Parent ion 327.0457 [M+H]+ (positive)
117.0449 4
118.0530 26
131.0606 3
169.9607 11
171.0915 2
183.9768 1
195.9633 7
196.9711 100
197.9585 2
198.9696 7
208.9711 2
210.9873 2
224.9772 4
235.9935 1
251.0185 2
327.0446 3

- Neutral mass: 326.0378
- Formula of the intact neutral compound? C12H15BrN4O2
- Which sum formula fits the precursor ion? C12H16BrN4O2+
- Anyone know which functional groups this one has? alcohol; pyridine; aryl bromide
- Structural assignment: C(n1cc(-c2cncc(Br)c2)nn1)C(C)(CO)CO
- Which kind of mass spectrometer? Bruker timsTOF Pro 2
- Which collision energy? 40 eV
- CCS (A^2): 173.3
